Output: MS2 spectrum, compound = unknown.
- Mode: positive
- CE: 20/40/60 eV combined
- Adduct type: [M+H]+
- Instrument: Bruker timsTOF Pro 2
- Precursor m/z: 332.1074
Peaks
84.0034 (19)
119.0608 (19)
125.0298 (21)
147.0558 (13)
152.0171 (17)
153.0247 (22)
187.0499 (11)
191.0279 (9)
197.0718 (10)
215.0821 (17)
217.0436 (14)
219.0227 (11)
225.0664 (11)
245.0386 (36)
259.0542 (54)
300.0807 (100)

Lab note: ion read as [M+H]+, so M = 332.1074 - 1.0073 = 331.1001 Da.
Got 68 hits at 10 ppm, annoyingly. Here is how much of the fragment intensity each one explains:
C9H17N9OS2 +1.1 ppm, 88%
C16H17N3O3S +3.2 ppm, 97%
C11H18ClN7OS +5.8 ppm, 96%
Coverage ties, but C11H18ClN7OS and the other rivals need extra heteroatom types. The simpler C16H17N3O3S is right (+3.2 ppm; RDBE 10).
Candidate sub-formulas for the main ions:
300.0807 C15H14N3O2S+, loss of methanol (CH4O)
259.0542 C13H11N2O2S+, loss of C3H7NO
217.0436 C11H9N2OS+, loss of C5H9NO2
153.0247 C7H7NOS+, loss of C9H11N2O2
152.0171 C7H6NOS+, loss of C9H12N2O2
125.0298 C6H7NS+, loss of C10H11N2O3
119.0608 C7H7N2+, loss of C9H11NO3S
Fragment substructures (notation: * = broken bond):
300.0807 *C(C)c1nc(C)c(C(=O)N2CC(=O)Nc3ccccc32)s1
153.0247 *C(=O)c1sc(C(*)C)nc1C
152.0171 *C(=O)c1sc(C(*)C)nc1C
125.0298 *c1sc(C(*)C)nc1C
It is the C16H17N3O3S compound drawn as O=C(c1sc(C(C)OC)nc1C)N1CC(=O)Nc2ccccc21.
Some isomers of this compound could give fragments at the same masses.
